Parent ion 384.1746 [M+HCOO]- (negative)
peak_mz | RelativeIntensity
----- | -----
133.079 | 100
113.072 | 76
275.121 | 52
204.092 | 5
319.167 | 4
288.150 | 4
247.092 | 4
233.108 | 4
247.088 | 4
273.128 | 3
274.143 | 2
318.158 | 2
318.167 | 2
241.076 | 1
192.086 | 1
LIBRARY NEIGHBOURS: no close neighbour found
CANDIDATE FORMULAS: C10H23F2N9S (-0.4 ppm), C17H23F2N3O2 (+1.7 ppm), C16H28ClF2NO2 (-3.7 ppm), C16H25N3O5 (-8.9 ppm), C12H21F4N7 (-9.0 ppm); 32 CHNOPSFCl formulas within 10 ppm
FORMULA: C17H23F2N3O2
GROUPS: amide; urea; benzene ring; aryl fluoride
SMILES: CC(NC(=O)NCC1(c2ccc(F)cc2)CCC1)C(=O)NCCF
INSTRUMENT: Bruker timsTOF Pro 2
COLLISION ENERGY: 40 eV
CCS: 189.2
